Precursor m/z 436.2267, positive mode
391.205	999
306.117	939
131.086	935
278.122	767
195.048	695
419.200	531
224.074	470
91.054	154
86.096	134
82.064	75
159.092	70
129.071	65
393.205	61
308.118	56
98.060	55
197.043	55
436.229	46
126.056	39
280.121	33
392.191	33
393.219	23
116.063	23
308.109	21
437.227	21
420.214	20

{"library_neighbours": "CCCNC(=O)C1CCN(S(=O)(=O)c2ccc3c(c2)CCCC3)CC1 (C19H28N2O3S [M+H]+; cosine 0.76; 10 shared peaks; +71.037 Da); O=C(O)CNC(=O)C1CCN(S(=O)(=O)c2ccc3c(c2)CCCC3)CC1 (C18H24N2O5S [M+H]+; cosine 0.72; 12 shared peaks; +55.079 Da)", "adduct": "[M+H]+", "candidate_formulas": "C22H33N3O4S (+0.6 ppm), C14H29N9O7 (+1.0 ppm), C12H34N7O8P (-2.8 ppm); 104 CHNOPSFCl formulas within 10 ppm", "formula": "C22H33N3O4S", "smiles": "CC(C)(C)C(NC(=O)C1CCN(S(=O)(=O)c2ccc3c(c2)CCCC3)CC1)C(N)=O", "instrument": "Bruker timsTOF Pro 2", "collision_energy": "stepped 20/40/60 eV", "ccs": "206.2"}
